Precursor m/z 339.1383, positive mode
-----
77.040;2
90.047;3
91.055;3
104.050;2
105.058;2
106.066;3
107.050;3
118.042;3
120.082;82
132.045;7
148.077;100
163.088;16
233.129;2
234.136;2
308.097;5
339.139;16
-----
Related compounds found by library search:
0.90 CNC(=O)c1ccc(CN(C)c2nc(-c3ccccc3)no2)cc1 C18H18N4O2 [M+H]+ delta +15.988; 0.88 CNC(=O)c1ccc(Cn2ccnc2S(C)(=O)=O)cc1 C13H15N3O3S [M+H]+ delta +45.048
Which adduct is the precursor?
[M+H]+
Elemental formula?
C16H22N2O4S
Fragmentation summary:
163.088 C9H11N2O+; 148.077 C9H10NO+; 120.082 C8H10N+
Indicative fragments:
91.055 = benzyl/tropylium
functional_groups:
amide; sulfone; benzene ring
Putative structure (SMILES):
CNC(=O)c1ccc(CNC(=O)C(C)(C)S(=O)(=O)C2CC2)cc1
Compound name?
4-{[2-(cyclopropanesulfonyl)-2-methylpropanamido]methyl}-N-methylbenzamide
Which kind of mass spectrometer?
Bruker timsTOF Pro 2
Collision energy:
stepped 20/40/60 eV
CCS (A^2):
176.5
